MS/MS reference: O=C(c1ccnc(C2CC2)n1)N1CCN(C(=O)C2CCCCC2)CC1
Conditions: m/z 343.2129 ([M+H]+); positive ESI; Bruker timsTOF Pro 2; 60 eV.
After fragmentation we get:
LARGE [over 30%]: 119.0607, 146.0717
MEDIUM [5 to 30%]: 83.0861, 190.0978, 92.0501, 121.0761, 186.1024
SMALL [up to 5%]: 215.1291, 216.1135, 172.0873, 135.0926, 118.0526
